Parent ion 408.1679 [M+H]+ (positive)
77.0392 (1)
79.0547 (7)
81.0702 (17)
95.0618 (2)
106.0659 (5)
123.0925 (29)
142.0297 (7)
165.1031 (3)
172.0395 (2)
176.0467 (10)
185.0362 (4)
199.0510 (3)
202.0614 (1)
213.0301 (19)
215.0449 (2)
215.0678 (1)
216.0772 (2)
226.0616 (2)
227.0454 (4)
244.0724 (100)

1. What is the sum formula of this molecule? C21H21N5O4
2. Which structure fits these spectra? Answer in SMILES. Cc1nc(C2(NC(=O)c3cc(-c4ccco4)nc4onc(C)c34)CCCCC2)no1
3. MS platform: Bruker timsTOF Pro 2
4. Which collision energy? 40 eV
5. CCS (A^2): 199.3
